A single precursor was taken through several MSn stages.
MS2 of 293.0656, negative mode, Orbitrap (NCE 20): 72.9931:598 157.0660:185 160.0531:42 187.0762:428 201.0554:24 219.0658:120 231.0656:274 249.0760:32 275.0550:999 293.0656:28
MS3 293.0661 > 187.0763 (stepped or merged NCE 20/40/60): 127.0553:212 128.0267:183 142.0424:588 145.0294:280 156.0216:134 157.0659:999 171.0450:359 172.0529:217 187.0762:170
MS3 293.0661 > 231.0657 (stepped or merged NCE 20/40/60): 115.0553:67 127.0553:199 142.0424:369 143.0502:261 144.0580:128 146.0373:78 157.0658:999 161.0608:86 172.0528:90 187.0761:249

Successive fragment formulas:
C14H13O7- -(C2H2O5)-> C12H11O2-
C14H13O7- -(CH2O3)-> C13H11O4-
1. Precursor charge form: [M-H]-
2. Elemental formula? C14H14O7
3. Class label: Phenylpropanoids and polyketides / Isocoumarins and derivatives
4. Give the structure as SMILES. COc1cc(OC)c2c(=O)oc(CC(O)C(=O)O)cc2c1
